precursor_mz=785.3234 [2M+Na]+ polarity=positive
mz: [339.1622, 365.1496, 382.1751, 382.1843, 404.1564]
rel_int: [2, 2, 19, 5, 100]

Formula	C19H22F3N3O2
Rdbe	9
Smiles	Cc1cc(C)c(CC(C(=O)Nc2cc(C(N)=O)n(C)c2)C(F)(F)F)c(C)c1
Instrument	Bruker timsTOF Pro 2
Collision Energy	20 eV
Ccs	258.7
